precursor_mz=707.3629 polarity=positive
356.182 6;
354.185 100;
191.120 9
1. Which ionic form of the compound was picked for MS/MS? [2M+H]+
2. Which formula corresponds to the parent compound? C17H27N3O3S
3. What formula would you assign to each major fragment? 354.185 C17H28N3O3S+; 191.120 C8H19N2OS+
4. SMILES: CCN1C(=O)CC(CNS(=O)(=O)CC(C)(C)C)C1c1cccnc1
5. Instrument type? Bruker timsTOF Pro 2
6. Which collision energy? stepped 20/40/60 eV
7. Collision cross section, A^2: 266.6
